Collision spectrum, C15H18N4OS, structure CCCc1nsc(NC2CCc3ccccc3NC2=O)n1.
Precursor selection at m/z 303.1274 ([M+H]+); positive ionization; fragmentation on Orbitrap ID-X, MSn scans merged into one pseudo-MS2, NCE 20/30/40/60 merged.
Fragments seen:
132.080 (1.00)
303.128 (0.44)
144.059 (0.16)
117.057 (0.12)
106.065 (0.07)
89.038 (0.05)
130.065 (0.05)
102.037 (0.04)
95.049 (0.04)
115.054 (0.04)
90.046 (0.04)
75.001 (0.04)
